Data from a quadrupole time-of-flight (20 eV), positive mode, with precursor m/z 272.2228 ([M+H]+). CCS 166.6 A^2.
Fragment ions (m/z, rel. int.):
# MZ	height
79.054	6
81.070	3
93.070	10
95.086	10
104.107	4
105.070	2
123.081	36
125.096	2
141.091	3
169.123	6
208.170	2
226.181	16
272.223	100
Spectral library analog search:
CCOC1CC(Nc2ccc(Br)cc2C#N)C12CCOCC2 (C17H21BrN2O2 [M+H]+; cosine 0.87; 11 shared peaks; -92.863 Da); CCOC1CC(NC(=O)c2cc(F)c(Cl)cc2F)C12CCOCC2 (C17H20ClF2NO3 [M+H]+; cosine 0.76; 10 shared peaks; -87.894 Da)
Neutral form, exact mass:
271.2147
What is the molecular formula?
C15H29NO3
Identify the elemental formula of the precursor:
C15H30NO3+
Fragment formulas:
226.181 C13H24NO2+; 123.081 C8H11O+; 93.070 C7H9+
What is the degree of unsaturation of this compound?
2
Structure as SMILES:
CCOC1CC(NCC(O)C(C)C)C12CCOCC2
Name:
1-({3-ethoxy-7-oxaspiro[3.5]nonan-1-yl}amino)-3-methylbutan-2-ol
